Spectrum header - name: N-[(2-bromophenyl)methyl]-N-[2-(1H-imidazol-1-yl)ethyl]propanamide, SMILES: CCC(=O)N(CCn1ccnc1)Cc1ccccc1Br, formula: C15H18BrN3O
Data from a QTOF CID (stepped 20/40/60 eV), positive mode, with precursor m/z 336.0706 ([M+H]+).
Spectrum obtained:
168.965 [100] = C7H6Br+; 268.034 [75] = C12H15BrNO+; 90.047 [10] = C7H6+; 89.039 [6] = C7H5+
